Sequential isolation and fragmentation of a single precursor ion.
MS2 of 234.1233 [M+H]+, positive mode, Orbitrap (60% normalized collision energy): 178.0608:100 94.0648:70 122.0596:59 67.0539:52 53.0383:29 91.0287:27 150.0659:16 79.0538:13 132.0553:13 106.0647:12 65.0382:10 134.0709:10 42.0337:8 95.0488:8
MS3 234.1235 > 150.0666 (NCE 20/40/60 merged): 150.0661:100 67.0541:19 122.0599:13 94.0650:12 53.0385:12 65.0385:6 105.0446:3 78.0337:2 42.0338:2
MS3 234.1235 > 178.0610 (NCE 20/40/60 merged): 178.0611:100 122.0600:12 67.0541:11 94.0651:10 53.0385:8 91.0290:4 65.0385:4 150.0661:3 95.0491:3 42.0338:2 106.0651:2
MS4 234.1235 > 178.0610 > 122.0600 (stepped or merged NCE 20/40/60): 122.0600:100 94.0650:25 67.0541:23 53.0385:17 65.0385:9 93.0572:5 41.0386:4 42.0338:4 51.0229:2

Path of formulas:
C12H16N3O2+ -(C5H8O)-> C7H8N3O+
C12H16N3O2+ -(C4H8)-> C8H8N3O2+ -(CN2O)-> C7H8NO+
1. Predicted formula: C12H15N3O2
2. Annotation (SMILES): CCC(C)n1ncc2c(C(=O)O)cc(C)nc21
